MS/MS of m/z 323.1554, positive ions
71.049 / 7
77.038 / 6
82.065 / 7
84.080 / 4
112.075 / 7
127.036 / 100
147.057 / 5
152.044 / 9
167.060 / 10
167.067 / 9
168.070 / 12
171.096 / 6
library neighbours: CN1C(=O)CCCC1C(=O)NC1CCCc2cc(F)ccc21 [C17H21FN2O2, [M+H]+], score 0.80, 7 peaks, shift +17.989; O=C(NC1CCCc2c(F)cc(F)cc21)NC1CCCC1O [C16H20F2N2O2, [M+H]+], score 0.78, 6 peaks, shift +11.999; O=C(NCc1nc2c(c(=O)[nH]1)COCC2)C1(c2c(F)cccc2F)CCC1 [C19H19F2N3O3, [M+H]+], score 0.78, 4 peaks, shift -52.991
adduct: [M+H]+
candidate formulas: C17H20F2N2O2 (-3.6 ppm), C20H22N2S (-7.0 ppm), C15H25F2O3P (-8.7 ppm); 39 CHNOPSFCl formulas within 10 ppm
formula: C17H20F2N2O2
diagnostic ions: 84.080 = tetrahydropyridinium (piperidine type); 77.038 = phenyl
smiles: c1(F)cc(F)cc2c1CCCC2NC(=O)C1CCCC(=O)N1C
instrument: Bruker timsTOF Pro 2
collision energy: 60 eV
ccs: 178.7
